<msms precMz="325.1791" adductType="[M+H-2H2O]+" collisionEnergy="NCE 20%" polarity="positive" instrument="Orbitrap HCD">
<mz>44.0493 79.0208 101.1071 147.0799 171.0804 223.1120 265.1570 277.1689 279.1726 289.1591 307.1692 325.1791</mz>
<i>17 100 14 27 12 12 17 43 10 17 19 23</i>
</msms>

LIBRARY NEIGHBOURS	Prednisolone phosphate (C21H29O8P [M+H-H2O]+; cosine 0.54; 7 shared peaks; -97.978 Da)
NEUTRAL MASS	360.1937
CANDIDATE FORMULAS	C16H29ClN4O3 (+0.4 ppm), C15H29N4O4P (+0.9 ppm), C21H28O5 (-2.0 ppm), C9H26ClFN10O2 (+4.7 ppm); 25 CHNOPSFCl formulas within 5 ppm
FORMULA	C21H28O5
RDBE	8
GROUPS	ketone, alcohol, steroid-type tetracycle
SMILES	CC12C=CC(=O)C=C1CCC1C2C(O)CC2(C)C1CCC2(O)C(=O)CO
NAME	prednisolone
